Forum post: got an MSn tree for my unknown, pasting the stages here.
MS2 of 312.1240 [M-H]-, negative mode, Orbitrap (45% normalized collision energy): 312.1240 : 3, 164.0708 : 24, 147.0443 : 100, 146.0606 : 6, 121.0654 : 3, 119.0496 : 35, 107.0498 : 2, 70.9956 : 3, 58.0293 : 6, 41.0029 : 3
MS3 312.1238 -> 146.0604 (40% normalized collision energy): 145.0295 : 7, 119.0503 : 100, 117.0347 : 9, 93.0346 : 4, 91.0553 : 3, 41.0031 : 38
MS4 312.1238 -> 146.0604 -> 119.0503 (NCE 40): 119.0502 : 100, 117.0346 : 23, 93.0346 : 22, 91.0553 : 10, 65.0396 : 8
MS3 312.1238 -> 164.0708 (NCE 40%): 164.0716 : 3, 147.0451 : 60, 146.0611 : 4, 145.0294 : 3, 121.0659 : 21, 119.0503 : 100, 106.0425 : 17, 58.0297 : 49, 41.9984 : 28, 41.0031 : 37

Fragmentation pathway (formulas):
C18H18NO4- -(C9H10O3)-> C9H8NO- -(CHN)-> C8H7O-
C18H18NO4- -(C9H8O2)-> C9H10NO2-
Formula: C18H19NO4
Smiles: O=C(NCCc1ccc2c(c1)OCO2)c1ccccc1CCO
Name: N-[2-(1,3-benzodioxol-5-yl)ethyl]-2-(2-hydroxyethyl)benzamide
